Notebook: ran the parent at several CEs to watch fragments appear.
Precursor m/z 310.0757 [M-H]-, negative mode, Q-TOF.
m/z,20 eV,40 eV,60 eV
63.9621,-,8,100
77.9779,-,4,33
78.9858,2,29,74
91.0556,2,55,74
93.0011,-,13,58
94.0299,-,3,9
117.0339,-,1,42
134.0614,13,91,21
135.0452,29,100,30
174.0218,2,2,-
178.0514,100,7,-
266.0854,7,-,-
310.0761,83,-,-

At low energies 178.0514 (C9H8NO3-) dominates the spectrum; 63.9621 (O2S-) does so at high energies.
Question: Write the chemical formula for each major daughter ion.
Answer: 178.0514 C9H8NO3-, 135.0452 C8H7O2-, 134.0614 C8H8NO-, 117.0339 C8H5O-, 93.0011 C2H5O2S-, 91.0556 C7H7-, 78.9858 CH3O2S-, 77.9779 CH2O2S-
Question: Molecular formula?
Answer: C14H17NO5S
Question: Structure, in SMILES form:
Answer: S1(=O)(=O)CCCC(NC(=O)Cc2cccc(C(=O)O)c2)C1
